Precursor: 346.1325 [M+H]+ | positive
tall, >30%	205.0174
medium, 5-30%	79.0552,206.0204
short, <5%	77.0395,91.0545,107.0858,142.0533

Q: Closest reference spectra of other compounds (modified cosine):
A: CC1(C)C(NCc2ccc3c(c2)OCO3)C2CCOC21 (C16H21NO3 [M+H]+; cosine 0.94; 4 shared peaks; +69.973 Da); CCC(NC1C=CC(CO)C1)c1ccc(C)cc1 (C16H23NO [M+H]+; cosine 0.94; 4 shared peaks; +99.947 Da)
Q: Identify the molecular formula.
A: C18H20ClN3O2
Q: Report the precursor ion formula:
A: C18H21ClN3O2+
Q: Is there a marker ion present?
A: 77.0395 = phenyl
Q: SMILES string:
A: O=C(c1ccn(-c2ccc(Cl)cc2)n1)N1CCC(O)C12CCCC2
Q: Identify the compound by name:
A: 1-[1-(4-chlorophenyl)-1H-pyrazole-3-carbonyl]-1-azaspiro[4.4]nonan-4-ol
Q: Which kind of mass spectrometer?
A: Bruker timsTOF Pro 2
Q: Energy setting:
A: 40 eV
Q: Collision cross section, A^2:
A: 183.6
